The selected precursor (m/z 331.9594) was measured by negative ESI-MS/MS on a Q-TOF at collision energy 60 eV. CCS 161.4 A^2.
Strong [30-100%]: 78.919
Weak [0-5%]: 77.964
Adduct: [M-H]-
Formula: C11H12BrNO4S
Smiles: O=C(O)C1CC(NS(=O)(=O)c2ccccc2Br)C1
